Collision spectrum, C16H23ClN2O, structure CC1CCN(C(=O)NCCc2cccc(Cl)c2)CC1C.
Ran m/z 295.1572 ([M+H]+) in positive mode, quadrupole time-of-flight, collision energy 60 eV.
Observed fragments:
(69.070 : 10)
(70.065 : 2)
(77.039 : 62)
(82.065 : 7)
(83.073 : 6)
(84.081 : 4)
(95.085 : 4)
(96.081 : 4)
(97.101 : 4)
(98.097 : 25)
(102.047 : 7)
(103.055 : 100)
(112.113 : 3)
(114.128 : 28)
(139.032 : 11)
CCS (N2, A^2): 166.7
